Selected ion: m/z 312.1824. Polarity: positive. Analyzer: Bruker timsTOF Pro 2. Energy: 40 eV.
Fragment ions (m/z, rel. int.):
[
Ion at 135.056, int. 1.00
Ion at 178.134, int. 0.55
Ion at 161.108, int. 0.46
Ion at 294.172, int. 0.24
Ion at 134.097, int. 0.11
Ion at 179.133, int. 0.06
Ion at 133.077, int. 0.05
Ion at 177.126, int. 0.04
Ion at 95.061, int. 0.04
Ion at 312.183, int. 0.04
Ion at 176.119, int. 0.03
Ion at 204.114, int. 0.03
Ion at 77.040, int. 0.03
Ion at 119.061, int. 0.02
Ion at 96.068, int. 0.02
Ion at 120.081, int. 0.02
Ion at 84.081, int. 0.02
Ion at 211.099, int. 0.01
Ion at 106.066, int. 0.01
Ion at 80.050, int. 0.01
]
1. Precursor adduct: [M+H]+
2. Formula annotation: C17H21N5O
3. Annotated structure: c1nc(NC(=O)c2n[nH]c3c2CCC3)ccc1N1CCCCC1
